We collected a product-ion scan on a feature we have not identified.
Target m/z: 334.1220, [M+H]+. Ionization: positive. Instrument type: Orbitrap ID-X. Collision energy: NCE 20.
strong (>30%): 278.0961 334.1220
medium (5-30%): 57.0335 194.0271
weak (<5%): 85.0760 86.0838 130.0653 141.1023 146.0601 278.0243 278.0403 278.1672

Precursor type [M+H]+; M(neutral) = 334.1220 - 1.0073 = 333.1147 Da.
Mass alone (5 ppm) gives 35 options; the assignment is C16H19N3O3S, error 0.0 ppm, RDBE 9.
Candidate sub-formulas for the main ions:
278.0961 C13H16N3O2S+, loss of C3H4O
194.0271 C9H8NO2S+, loss of C7H12N2O
57.0335 C3H5O+, loss of C13H15N3O2S
Likely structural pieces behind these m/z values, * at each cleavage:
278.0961 *N1CCN(S(=O)(=O)c2cccc3cnccc23)CC1
194.0271 *S(=O)(=O)c1cccc2cnccc12
57.0335 *C(=O)CC
What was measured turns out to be CCC(=O)N1CCN(S(=O)(=O)c2cccc3cnccc23)CC1, i.e. C16H19N3O3S.
